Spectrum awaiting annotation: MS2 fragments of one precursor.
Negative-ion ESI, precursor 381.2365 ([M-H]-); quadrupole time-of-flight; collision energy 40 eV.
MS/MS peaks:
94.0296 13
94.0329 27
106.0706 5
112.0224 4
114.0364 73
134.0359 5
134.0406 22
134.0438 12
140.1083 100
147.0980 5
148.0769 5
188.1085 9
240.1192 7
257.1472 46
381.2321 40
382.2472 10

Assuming [M-H]-, what neutral mass results? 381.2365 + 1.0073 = 382.2438 Da.
Tolerance 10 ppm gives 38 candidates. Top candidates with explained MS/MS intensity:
C21H32F2N2O2 +1.5 ppm, 91%
C21H35FN2OS -4.3 ppm, 91%
C18H39ClN2O2S +4.4 ppm, 84%
C17H39N2O3PS +4.9 ppm, 85%
Tied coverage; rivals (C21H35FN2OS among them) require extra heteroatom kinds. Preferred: C21H32F2N2O2, +1.5 ppm, RDBE 6.
Diagnostic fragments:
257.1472 C13H19F2N2O-, loss of C8H12O
188.1085 C12H14NO-, loss of C9H17F2NO
148.0769 C9H10NO-, loss of C12H21F2NO
140.1083 C8H14NO-, loss of C13H17F2NO
114.0364 C5H5FNO-, loss of C16H26FNO
94.0296 C5H4NO-, loss of C16H27F2NO
Q: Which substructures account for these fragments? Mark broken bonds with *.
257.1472 *N1CCCCC12CC(NC(=O)C1(C(F)F)CC1)C2
148.0769 *C(=O)N1CCCCC12CC(*)C2
140.1083 *N(*)C(=O)C(C)C1CCCC1
In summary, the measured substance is CC(C(=O)N1CCCCC12CC(NC(=O)C1(C(F)F)CC1)C2)C1CCCC1, of composition C21H32F2N2O2.
